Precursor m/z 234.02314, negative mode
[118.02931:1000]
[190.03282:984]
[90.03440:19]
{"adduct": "[M-H]-", "neutral_mass": "235.0303", "formula": "C11H9NO3S", "fragments": "190.03282 C10H8NOS-", "neutral_losses": "CO2 (carbon dioxide) to 190.03282", "smiles": "O=C(O)Cc1csc(-c2ccc(O)cc2)n1", "instrument": "Orbitrap ID-X", "collision_energy": "merged NCE 15/20/60"}
